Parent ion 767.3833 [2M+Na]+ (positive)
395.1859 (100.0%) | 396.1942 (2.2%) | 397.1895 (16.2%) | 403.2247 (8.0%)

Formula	C20H25FN4O2
Precursor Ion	C40H50F2N8NaO4+
Rdbe	10
Instrument	Bruker timsTOF Pro 2
Collision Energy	20 eV
Ccs	266.3
